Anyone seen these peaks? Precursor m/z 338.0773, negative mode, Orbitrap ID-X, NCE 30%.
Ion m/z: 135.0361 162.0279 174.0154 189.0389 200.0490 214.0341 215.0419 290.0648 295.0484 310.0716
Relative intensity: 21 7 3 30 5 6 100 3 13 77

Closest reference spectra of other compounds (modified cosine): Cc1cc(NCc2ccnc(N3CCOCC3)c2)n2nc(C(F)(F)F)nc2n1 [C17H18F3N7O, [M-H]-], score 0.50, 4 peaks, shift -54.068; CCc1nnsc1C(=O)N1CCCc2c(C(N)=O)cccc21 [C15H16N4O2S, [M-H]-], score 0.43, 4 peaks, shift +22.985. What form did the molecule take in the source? [M-H]-. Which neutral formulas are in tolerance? C8H19ClFN3O8 (+0.3 ppm), C13H9F4N7 (-2.9 ppm), C7H14ClF4N7O2 (+3.6 ppm), C10H18F5N3S2 (-4.9 ppm); 42 CHNOPSFCl formulas within 5 ppm. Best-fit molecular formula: C13H9F4N7. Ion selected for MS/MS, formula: C13H8F4N7-. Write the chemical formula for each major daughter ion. 162.0279 C5H3F3N3-. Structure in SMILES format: CNc1ncc(-c2nnnn2-c2ccc(F)cc2)c(C(F)(F)F)n1.
